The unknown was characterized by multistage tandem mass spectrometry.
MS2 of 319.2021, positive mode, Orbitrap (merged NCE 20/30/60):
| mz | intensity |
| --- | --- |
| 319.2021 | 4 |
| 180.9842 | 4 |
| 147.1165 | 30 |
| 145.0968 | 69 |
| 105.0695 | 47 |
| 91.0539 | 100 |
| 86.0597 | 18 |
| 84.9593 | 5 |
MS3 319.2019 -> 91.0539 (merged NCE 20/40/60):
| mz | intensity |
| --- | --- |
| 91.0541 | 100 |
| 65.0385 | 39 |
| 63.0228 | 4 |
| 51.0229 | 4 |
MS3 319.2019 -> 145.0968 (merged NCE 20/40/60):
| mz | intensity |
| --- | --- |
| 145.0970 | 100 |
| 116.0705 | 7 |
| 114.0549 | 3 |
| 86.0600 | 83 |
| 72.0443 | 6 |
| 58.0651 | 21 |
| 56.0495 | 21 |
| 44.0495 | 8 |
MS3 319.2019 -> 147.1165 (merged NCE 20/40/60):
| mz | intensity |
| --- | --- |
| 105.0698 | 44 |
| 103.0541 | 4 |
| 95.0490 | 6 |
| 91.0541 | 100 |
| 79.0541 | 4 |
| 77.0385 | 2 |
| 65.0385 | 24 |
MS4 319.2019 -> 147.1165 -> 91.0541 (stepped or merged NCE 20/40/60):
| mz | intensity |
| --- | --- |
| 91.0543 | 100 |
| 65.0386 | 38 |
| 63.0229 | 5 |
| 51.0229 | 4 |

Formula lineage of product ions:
C18H27N2O3+ -(C11H20N2O3)-> C7H7+
C18H27N2O3+ -(C12H14O)-> C6H13N2O2+
C18H27N2O3+ -(C7H12N2O3)-> C11H15+ -(C4H8)-> C7H7+
- Ionized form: [M+H]+
- Molecular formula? C18H26N2O3
- Canonical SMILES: CNC(=O)C1CN(C(=O)C(Cc2ccccc2)C(C)C)CCO1
